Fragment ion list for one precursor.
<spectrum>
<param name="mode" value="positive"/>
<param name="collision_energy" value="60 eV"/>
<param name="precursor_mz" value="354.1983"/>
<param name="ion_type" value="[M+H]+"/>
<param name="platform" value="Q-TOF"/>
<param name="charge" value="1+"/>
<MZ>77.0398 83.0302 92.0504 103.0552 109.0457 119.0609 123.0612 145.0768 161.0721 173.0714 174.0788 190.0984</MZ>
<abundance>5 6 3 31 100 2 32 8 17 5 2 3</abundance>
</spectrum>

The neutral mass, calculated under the [M+H]+ assumption, is 354.1983 - 1.0073 = 353.1910 Da.
Formula: C21H24FN3O, +1.9 ppm, RDBE 11 (one of 34 candidates at 10 ppm).
Fragment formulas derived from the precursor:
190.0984 C10H12N3O+, loss of C11H13F
173.0714 C10H9N2O+, loss of C11H16FN
161.0721 C9H9N2O+, loss of C12H16FN
123.0612 C8H8F+, loss of C13H17N3O
109.0457 C7H6F+, loss of C14H19N3O; fluorobenzyl
Cleaved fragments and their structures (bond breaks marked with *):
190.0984 *NCc1cc(=O)n2cccc(C)c2n1
173.0714 *Cc1cc(=O)n2cccc(C)c2n1
161.0721 *c1cc(=O)n2cccc(C)c2n1
109.0457 *C(*)c1ccc(F)cc1
In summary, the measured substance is c12nc(CNC(c3ccc(F)cc3)C(C)(C)C)cc(=O)n1cccc2C, of composition C21H24FN3O.
